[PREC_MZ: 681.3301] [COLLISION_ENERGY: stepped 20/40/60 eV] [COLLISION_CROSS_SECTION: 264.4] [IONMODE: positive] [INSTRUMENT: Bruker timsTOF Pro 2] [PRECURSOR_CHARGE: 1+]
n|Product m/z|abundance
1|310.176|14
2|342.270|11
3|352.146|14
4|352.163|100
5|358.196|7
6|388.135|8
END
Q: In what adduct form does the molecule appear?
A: [2M+Na]+
Q: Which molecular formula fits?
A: C16H22F3N3O
